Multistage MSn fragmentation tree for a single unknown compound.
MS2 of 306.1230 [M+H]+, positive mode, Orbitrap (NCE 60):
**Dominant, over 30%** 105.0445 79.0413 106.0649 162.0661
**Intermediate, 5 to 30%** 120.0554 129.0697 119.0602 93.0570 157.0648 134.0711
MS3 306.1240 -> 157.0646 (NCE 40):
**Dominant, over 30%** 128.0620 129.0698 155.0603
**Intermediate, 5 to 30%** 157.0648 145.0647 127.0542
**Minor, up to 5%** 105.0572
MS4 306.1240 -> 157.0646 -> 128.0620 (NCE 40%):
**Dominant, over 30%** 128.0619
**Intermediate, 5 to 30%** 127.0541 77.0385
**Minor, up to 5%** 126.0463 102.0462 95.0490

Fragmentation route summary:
C18H16N3O2+ -(C7H7N3O)-> C11H9O+ -(CHO)-> C10H8+
1. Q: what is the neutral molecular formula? C18H15N3O2
2. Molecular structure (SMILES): N(=Cc1cccnc1)NC(=O)COc1cccc2ccccc12
3. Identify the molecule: 2-(1-Naphthyloxy)-N'-(3-pyridylmethylene)acethydrazide
